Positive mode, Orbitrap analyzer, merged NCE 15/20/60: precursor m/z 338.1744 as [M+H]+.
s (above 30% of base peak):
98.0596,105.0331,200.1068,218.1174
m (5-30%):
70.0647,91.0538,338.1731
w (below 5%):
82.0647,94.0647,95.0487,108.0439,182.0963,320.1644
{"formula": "C21H23NO3", "smiles": "c1(C(=O)CC2CC(O)C(CC(=O)c3ccccc3)N2C)ccccc1"}
